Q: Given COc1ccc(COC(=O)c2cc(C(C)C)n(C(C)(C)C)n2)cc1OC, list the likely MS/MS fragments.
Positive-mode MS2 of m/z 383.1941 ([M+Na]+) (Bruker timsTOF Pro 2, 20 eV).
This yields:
strong (>30%): 151.076 327.132 383.195
medium (5-30%): 247.142 283.142 339.204
